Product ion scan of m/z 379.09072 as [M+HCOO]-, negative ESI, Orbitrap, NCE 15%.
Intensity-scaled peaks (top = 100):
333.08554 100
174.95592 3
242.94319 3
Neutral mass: 334.0929. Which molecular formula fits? C17H13F3N2O2. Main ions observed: 333.08554 C17H12F3N2O2-. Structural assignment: CN1C(=O)Cc2cc(NC(=O)c3ccccc3C(F)(F)F)ccc21.
